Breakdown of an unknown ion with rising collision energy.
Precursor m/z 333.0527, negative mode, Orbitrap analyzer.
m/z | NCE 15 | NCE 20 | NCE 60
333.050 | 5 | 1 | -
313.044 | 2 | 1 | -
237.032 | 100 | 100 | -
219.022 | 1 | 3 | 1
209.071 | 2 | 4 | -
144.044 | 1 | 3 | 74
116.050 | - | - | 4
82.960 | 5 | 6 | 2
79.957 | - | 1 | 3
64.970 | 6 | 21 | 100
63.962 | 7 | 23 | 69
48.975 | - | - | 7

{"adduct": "[M-H]-", "formula": "C13H13F3N2O3S", "smiles": "O=S(=O)(CCC(F)(F)F)NCc1cncc(-c2ccco2)c1"}
